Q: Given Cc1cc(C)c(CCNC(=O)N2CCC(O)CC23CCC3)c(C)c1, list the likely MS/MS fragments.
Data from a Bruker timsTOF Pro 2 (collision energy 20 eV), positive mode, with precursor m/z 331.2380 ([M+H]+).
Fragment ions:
| 79.055 | 3 | C6H7+
| 95.086 | 2 | C7H11+
| 107.086 | 13 | C8H11+
| 124.113 | 29 | C8H14N+
| 142.123 | 100 | C8H16NO+
| 147.117 | 11 | C11H15+
| 150.092 | 15 | C9H12NO+
| 164.144 | 6 | C11H18N+
| 168.102 | 26 | C9H14NO2+
| 263.176 | 3 | C15H23N2O2+
| 313.228 | 9 | C20H29N2O+
| 331.239 | 52 | C20H31N2O2+
